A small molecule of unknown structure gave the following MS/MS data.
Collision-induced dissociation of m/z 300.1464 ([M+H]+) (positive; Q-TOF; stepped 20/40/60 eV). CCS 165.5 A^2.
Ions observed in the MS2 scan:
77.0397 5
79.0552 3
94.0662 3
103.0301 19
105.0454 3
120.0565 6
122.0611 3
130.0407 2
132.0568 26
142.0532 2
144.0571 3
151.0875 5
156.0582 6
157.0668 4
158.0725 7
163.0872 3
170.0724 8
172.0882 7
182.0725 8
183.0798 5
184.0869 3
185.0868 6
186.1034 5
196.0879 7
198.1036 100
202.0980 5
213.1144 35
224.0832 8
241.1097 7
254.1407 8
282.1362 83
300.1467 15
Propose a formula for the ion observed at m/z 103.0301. C6H3N2+. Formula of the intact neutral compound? C15H17N5O2. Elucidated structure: Cc1noc(CC2(O)CCCN(c3cccc(C#N)n3)C2)n1.
